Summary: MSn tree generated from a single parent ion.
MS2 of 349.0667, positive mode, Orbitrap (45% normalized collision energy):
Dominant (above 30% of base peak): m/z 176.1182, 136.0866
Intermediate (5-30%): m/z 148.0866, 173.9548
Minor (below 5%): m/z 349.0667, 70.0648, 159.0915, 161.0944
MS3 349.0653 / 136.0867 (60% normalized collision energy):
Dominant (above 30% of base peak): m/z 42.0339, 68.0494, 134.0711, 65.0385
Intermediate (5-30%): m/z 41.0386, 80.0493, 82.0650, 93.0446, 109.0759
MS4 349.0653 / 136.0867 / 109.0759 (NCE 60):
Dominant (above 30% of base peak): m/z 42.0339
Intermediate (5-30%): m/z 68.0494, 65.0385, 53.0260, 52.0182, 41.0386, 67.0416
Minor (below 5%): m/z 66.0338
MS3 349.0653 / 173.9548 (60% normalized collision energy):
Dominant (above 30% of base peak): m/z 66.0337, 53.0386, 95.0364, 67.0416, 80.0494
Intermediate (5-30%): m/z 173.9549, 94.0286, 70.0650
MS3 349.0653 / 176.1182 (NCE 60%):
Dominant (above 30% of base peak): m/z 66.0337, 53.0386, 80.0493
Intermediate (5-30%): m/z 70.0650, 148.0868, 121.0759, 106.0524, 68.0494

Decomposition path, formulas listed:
C15H18BrN4O+, minus C8H8BrNO gives C7H10N3+, minus CHN gives C6H9N2+
C15H18BrN4O+, minus C10H13N3 gives C5H5BrNO+
C15H18BrN4O+, minus C5H4BrNO gives C10H14N3+
1. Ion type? [M+H]+
2. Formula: C15H17BrN4O
3. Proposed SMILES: Cc1ncnc(N2CCC(Oc3ccncc3Br)C2)c1C
4. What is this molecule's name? 4-{3-[(3-bromopyridin-4-yl)oxy]pyrrolidin-1-yl}-5,6-dimethylpyrimidine
